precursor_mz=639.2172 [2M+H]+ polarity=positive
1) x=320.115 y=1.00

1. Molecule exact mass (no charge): 319.1069
2. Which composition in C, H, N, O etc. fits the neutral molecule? C17H13N5O2
3. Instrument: Bruker timsTOF Pro 2
4. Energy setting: 20 eV
5. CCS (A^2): 247.4
